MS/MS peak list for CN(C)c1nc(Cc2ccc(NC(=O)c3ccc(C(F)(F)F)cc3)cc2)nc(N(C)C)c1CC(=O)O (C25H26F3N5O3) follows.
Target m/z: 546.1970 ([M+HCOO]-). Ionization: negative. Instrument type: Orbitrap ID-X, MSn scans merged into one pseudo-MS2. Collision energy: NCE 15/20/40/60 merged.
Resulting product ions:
145.0268 / 47.8; 310.1661 / 4.3
456.1999 / 100.0 = C24H25F3N5O-; 478.1359 / 10.8
500.1913 / 6.0 = C25H25F3N5O3-
